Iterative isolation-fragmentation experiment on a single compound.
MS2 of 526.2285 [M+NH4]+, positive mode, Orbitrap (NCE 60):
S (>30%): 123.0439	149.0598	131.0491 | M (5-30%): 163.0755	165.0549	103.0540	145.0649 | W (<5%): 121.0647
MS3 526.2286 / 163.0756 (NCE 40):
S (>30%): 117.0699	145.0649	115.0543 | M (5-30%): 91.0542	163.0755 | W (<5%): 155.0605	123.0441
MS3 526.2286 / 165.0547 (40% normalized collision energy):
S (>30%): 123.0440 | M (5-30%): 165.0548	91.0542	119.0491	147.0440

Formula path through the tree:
C25H36NO11+, minus C15H25NO9 gives C10H11O2+
C25H36NO11+, minus C16H27NO8 gives C9H9O3+
Q: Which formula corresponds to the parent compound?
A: C25H32O11
Q: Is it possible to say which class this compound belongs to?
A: Phenylpropanoids and polyketides > Diarylheptanoids > Linear diarylheptanoids
Q: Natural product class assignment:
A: Shikimates and Phenylpropanoids > Diarylheptanoids
Q: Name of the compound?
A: Hirsutanonol5-O-glucoside
Q: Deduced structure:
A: O=C(CCc1ccc(O)c(O)c1)CC(CCc1ccc(O)c(O)c1)OC1OC(CO)C(O)C(O)C1O
